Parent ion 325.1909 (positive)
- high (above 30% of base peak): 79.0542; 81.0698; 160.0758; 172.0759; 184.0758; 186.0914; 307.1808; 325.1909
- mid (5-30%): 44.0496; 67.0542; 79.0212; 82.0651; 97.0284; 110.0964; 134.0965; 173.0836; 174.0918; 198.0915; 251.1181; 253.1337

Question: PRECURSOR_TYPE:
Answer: [M+H]+
Question: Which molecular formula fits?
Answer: C20H24N2O2
Question: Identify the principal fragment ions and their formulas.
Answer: 184.0758 C12H10NO+, 160.0758 C10H10NO+, 81.0698 C6H9+
Question: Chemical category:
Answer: Cinchona alkaloids
Question: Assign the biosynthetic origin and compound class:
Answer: Alkaloids / Tryptophan alkaloids
Question: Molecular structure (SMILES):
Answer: N12CCC(CC1C(O)c1ccnc3ccc(OC)cc13)C(C=C)C2
Question: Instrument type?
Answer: Orbitrap ID-X
Question: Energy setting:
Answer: NCE 45%
